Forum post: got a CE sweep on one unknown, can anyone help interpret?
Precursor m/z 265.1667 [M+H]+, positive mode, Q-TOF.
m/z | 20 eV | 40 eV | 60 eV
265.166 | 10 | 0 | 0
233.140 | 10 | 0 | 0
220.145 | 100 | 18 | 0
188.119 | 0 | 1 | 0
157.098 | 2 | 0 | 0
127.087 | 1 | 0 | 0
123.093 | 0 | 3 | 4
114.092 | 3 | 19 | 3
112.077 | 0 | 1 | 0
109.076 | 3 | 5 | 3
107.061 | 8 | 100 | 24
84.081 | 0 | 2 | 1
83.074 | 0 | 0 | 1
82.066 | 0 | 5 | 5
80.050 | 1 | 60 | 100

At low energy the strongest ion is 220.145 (C12H18N3O+), but at high energy 80.050 (C5H6N+) outgrows it.
{"fragments": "233.140 C12H17N4O+; 220.145 C12H18N3O+; 114.092 C6H12NO+; 107.061 C6H7N2+; 80.050 C5H6N+", "formula": "C13H20N4O2", "smiles": "COCC1(C(N)=O)CCCN1Cc1cnc(C)nc1", "name": "2-(methoxymethyl)-1-[(2-methylpyrimidin-5-yl)methyl]pyrrolidine-2-carboxamide"}
